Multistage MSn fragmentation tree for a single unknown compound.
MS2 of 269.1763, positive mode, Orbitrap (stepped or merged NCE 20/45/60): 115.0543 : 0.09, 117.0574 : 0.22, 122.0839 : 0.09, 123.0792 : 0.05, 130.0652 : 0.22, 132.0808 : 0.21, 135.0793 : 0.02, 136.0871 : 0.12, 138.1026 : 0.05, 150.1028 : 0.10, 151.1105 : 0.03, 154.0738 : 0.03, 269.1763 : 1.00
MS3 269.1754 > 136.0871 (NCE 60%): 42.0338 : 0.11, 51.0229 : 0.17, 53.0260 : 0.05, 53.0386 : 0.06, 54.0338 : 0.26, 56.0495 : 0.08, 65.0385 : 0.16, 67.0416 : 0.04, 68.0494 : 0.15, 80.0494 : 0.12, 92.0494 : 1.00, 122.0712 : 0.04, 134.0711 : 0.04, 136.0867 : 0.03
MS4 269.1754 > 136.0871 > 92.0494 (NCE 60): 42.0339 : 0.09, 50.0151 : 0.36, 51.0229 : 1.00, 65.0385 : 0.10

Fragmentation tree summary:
C16H21N4+ -(C9H11N)-> C7H10N3+ -(CH4N2)-> C6H6N+
{"adduct": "[M+H]+", "formula": "C16H20N4", "smiles": "c1(C2CCCN2c2cc(C(C)C)ncn2)cccnc1"}
